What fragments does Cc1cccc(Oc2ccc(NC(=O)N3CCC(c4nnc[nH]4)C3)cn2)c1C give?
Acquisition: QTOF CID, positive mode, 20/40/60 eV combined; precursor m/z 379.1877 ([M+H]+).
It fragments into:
ABUNDANT [30-100%]: [241.0980 [C14H13N2O2+]]
LESS ABUNDANT [5-30%]: [79.0552 [C6H7+] 105.0704 [C8H9+] 122.0721 [C6H8N3+] 139.0984 [C6H11N4+] 165.0779 [C7H9N4O+] 215.1187 [C13H15N2O+] 379.1882 [C20H23N6O2+]]
LOW ABUNDANCE [0-5%]: [77.0396 [C6H5+] 103.0548 [C8H7+] 110.0720 [C5H8N3+]]
CCS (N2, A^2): 202.8
